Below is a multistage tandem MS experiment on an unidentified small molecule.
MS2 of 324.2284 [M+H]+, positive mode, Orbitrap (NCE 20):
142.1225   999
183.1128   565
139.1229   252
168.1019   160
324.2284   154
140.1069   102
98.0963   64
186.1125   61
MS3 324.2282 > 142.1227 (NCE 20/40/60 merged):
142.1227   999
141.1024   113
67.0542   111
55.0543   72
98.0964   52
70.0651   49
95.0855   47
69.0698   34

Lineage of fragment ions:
C17H30N3O3+ -(C9H14N2O2)-> C8H16NO+
formula	C17H29N3O3
smiles	CC(=O)N1CCC(NC(=O)N2CCC(C3CCOC3)C2)C(C)C1
